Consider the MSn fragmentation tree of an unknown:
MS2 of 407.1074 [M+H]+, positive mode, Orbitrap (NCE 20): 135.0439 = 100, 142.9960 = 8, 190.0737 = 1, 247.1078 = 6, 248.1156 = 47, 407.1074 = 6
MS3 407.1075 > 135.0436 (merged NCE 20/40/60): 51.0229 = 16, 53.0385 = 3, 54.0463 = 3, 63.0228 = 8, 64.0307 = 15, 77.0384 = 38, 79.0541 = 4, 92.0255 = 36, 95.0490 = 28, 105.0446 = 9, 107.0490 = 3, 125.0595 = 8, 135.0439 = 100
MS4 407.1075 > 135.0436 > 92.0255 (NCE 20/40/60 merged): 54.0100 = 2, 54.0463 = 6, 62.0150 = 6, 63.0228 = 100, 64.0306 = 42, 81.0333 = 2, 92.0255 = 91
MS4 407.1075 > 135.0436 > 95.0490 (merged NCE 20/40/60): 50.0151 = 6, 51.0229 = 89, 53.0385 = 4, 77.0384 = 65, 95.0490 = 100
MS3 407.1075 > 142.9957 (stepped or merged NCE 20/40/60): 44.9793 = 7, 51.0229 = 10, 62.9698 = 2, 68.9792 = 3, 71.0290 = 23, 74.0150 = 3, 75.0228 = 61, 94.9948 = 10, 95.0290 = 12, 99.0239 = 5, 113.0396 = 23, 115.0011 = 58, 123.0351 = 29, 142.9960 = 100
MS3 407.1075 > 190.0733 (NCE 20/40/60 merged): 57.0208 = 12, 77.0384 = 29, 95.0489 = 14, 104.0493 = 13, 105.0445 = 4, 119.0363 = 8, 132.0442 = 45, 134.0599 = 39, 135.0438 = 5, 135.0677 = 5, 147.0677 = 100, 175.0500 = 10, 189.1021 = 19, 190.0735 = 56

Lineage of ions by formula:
C19H20FN2O5S+ -(C13H16N2O4)-> C6H4FOS+
C19H20FN2O5S+ -(C9H10FO3S)-> C10H10N2O2+
Formula	C19H19FN2O5S
Smiles	COCCNc1oc(-c2ccc(OC)cc2)nc1S(=O)(=O)c1ccc(F)cc1
